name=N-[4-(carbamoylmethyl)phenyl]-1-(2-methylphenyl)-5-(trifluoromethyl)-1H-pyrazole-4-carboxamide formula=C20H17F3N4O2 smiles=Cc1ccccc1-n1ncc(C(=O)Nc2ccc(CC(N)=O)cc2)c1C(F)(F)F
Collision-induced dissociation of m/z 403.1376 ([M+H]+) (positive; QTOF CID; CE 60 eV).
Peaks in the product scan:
233.052 <100>
253.059 <93>
89.039 <34>
205.057 <32>
183.055 <32>
155.061 <31>
270.103 <29>
91.055 <26>
